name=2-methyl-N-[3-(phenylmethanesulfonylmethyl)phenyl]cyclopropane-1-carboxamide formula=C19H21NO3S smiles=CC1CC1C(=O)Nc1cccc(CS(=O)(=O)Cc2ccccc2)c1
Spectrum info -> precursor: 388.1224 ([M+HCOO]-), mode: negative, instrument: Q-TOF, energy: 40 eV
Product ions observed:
- MAJOR, over 30%: 187.1005 [C12H13NO-]
- MODERATE, 5 to 30%: 63.9654 / 188.1079 [C12H14NO-] / 342.1192 [C19H20NO3S-]
- MINOR, up to 5%: 105.0608 / 196.1131 / 278.1555
